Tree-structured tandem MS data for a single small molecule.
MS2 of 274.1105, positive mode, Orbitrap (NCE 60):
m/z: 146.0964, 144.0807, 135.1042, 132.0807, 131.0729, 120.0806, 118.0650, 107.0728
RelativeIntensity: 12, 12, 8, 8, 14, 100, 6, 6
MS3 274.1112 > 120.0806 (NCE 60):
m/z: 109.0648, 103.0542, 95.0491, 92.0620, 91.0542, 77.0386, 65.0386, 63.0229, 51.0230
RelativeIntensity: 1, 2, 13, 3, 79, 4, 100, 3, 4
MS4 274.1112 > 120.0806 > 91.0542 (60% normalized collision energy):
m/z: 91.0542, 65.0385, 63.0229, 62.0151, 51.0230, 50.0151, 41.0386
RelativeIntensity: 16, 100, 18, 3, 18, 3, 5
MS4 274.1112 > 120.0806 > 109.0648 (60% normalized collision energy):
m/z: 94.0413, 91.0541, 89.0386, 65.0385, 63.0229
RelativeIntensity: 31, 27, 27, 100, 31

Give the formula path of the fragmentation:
C12H20NO4S+ -(C4H10O4S)-> C8H10N+ -(CH3N)-> C7H7+
1. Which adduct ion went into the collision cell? [M+H]+
2. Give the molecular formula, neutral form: C12H19NO4S
3. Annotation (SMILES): CCN(CC(O)CS(=O)(=O)O)c1cccc(C)c1
